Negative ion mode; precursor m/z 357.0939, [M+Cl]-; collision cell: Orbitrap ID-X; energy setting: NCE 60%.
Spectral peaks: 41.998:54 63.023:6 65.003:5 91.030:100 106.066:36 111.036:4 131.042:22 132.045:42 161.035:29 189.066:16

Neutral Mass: 322.1241
Precursor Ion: C15H16ClF2N4O2-
Fragments: 189.066 C10H9N2O2-; 132.045 C8H6NO-; 131.042 C5H5F2N2-; 111.036 C5H4FN2-; 106.066 C7H8N-; 91.030 C5H3N2-; 41.998 CNO-
Diagnostic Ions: 41.998 = cyanate
Formula: C15H16F2N4O2
Rdbe: 9
Groups: amide; benzene ring; pyrazole
Name: 3-(difluoromethyl)-1-methyl-N-[2-methyl-5-(methylcarbamoyl)phenyl]-1H-pyrazole-4-carboxamide
Smiles: CNC(=O)c1ccc(C)c(NC(=O)c2cn(C)nc2C(F)F)c1
